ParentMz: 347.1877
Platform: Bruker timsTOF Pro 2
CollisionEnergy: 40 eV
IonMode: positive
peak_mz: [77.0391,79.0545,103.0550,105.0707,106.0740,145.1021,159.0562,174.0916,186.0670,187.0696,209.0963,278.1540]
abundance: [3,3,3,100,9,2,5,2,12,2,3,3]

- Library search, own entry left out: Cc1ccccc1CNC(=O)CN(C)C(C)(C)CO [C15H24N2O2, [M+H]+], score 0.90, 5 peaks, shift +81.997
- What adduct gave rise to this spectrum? [M+H]+
- Top-ranked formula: C21H22N4O
- Interpreted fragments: 186.0670 C10H8N3O+, 105.0707 C8H9+, 77.0391 C6H5+
- Signature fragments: 77.0391 = phenyl
- Unsaturation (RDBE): 13
- Give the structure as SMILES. Cc1cccc(CN(C(=O)c2ccccc2Cn2cncn2)C2CC2)c1
- Identity: N-cyclopropyl-N-[(3-methylphenyl)methyl]-2-[(1H-1,2,4-triazol-1-yl)methyl]benzamide
